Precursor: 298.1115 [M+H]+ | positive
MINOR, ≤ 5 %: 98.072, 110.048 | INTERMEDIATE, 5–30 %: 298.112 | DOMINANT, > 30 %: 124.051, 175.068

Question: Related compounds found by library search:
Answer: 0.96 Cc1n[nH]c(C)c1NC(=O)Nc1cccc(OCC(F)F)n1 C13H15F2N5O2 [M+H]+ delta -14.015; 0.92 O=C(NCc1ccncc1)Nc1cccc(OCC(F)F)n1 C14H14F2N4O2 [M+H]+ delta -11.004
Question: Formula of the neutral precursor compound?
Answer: C12H13F2N5O2
Question: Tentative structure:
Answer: Cn1cc(NC(=O)Nc2cccc(OCC(F)F)n2)cn1
Question: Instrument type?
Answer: Bruker timsTOF Pro 2
Question: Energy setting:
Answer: 20 eV
Question: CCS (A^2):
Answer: 163.3
